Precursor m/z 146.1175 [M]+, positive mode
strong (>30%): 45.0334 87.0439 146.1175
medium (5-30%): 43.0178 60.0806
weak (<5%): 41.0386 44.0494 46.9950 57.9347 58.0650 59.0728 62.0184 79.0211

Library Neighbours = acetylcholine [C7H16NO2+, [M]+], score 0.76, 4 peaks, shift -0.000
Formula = C7H16NO2+
Fragments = 87.0439 C4H7O2+, 60.0806 C3H10N+, 58.0650 C3H8N+, 45.0334 C2H5O+, 43.0178 C2H3O+
Neutral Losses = C3H9N (trimethylamine) to 87.0439
Diagnostic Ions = 60.0806 = protonated trimethylamine, 58.0650 = dimethyliminium
Class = Fatty acids and conjugates
Smiles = C(CCC(=O)O)[N+](C)(C)C
Name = Gamma-Butyrobetaine
Reported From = Homo sapiens, Escherichia coli
Instrument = Orbitrap ID-X, MSn scans merged into one pseudo-MS2
Collision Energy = merged NCE 15/20/40/60
